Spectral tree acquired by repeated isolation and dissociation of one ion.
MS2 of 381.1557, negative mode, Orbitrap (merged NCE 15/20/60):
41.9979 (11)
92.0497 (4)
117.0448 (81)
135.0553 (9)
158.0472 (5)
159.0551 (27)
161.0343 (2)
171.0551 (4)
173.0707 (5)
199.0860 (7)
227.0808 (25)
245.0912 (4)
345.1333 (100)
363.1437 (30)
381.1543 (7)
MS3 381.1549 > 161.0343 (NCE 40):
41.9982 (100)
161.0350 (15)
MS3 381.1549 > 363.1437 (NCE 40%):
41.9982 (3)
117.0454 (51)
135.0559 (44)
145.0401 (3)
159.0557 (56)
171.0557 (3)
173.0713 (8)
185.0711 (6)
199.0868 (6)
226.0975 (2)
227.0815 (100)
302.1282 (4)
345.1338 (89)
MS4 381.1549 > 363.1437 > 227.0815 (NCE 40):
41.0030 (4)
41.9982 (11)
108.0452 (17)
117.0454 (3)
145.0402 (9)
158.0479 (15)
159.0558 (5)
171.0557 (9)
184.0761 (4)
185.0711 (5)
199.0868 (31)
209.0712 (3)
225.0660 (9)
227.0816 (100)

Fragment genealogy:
C20H21N4O4- -(H2O)-> C20H19N4O3- -(C7H8N2O)-> C13H11N2O2-
Which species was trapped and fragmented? [M-H]-
What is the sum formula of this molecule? C20H22N4O4
SMILES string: NC(=O)c1ccccc1NC(=O)CCCCC(=O)Nc1ccccc1C(N)=O
